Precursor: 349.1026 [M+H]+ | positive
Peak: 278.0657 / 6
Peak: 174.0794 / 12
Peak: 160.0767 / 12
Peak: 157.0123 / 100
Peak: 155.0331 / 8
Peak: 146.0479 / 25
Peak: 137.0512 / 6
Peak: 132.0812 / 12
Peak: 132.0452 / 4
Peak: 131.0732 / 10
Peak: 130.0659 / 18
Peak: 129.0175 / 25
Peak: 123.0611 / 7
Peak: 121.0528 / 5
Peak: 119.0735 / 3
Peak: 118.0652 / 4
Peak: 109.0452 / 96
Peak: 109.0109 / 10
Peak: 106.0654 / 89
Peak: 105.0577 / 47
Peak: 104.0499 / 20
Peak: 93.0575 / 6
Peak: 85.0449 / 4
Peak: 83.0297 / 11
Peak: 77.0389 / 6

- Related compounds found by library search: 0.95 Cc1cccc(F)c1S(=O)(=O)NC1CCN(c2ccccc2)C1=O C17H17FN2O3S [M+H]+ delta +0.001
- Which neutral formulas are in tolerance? C11H17ClN6O5 (+1.2 ppm), C17H17FN2O3S (+2.7 ppm), C14H21ClF4OS (+4.4 ppm); 108 CHNOPSFCl formulas within 10 ppm
- What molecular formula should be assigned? C17H17FN2O3S
- Main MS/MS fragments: 157.0123 C7H6FOS+, 109.0452 C7H6F+, 106.0654 C7H8N+
- Best-matching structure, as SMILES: Cc1cc(F)cc(S(=O)(=O)NC2CCN(c3ccccc3)C2=O)c1
- Compound: 3-fluoro-5-methyl-N-(2-oxo-1-phenylpyrrolidin-3-yl)benzene-1-sulfonamide
- Instrument: Bruker timsTOF Pro 2
- Which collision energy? 40 eV
- Collision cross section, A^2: 181.7
